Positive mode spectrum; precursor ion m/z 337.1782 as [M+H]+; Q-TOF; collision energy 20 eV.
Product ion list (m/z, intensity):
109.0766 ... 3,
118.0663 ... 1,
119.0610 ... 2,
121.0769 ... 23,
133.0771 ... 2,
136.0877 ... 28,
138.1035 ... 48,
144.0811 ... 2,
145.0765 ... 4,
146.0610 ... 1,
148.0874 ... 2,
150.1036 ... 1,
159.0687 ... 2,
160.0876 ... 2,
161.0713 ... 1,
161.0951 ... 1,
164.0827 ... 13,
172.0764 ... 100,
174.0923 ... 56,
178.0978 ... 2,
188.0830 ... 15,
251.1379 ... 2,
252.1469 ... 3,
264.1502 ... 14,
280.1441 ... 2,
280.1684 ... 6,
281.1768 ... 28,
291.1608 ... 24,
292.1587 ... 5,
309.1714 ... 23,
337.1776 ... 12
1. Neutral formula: C18H20N6O
2. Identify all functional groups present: amide, benzene ring, pyrrolidine, pyrazole
3. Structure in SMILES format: CCc1ccccc1-n1cc(C(=O)N2CCC(c3ccn[nH]3)C2)nn1
